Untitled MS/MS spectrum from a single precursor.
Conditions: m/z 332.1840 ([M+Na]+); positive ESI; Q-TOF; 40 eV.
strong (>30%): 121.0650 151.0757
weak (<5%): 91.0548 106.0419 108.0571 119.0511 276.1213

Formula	C17H27NO4
Smiles	CCOCC(=O)N(Cc1ccc(OC)cc1OC)C(C)(C)C
